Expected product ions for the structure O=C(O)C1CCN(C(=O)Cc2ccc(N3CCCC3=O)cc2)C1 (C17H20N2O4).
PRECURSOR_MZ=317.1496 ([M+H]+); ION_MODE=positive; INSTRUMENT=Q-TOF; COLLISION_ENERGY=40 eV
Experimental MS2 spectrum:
98.0609 = 0.189 C5H8NO+ / 106.0659 = 0.089 C7H8N+ / 116.0715 = 0.137 C5H10NO2+ / 131.0862 = 0.057 C10H11+ / 174.0919 = 1.000 C11H12NO+ / 202.0867 = 0.118 C12H12NO2+
